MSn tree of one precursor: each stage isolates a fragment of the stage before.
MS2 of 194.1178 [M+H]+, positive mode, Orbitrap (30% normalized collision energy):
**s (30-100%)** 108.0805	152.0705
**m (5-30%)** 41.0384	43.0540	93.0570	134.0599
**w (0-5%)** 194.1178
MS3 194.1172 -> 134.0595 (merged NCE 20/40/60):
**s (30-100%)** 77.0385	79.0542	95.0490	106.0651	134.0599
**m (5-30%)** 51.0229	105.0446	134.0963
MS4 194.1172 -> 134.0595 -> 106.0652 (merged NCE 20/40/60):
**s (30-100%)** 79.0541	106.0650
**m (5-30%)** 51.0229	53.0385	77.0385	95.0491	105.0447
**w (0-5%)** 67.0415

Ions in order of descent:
C11H16NO2+ -(C3H8O)-> C8H8NO+ -(CO)-> C7H8N+
What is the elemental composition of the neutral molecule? C11H15NO2
In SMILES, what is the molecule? Cc1c(NC(C)C)cccc1C(=O)O
